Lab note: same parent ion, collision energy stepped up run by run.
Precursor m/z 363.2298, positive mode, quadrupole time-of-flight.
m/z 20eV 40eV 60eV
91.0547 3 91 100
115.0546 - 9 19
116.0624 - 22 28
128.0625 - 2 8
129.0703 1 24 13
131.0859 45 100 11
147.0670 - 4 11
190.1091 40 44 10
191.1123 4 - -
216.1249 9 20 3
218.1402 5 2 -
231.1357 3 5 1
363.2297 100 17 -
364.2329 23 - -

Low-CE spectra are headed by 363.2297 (C21H27N6+); high-CE spectra are headed by 91.0547 (C7H7+).
ADDUCT	[M+H]+
FRAGMENTS	216.1249 C11H14N5+; 190.1091 C9H12N5+; 147.0670 C7H7N4+; 131.0859 C10H11+; 129.0703 C10H9+; 116.0624 C9H8+; 115.0546 C9H7+; 91.0547 C7H7+
FORMULA	C21H26N6
SMILES	Cc1nc(N2CCN(Cc3ccccc3C3CC3)CC2)c2cnn(C)c2n1
